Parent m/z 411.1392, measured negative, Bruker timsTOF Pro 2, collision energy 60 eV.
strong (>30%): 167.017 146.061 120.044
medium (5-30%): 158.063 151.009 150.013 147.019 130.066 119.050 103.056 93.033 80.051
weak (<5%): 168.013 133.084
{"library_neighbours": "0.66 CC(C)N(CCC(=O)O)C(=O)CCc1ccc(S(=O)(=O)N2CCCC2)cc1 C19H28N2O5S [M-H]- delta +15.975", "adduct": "[M-H]-", "formula": "C22H24N2O4S", "fragments": "167.017 C8H7O2S-; 146.061 C9H8NO-; 120.044 C7H6NO-", "rdbe": "12", "smiles": "O=C(NCc1ccc2c(c1)CCS2(=O)=O)C1CCCN(C(=O)c2ccccc2)C1", "name": "1-benzoyl-N-[(1,1-dioxo-2,3-dihydro-1lambda6-benzothiophen-5-yl)methyl]piperidine-3-carboxamide"}
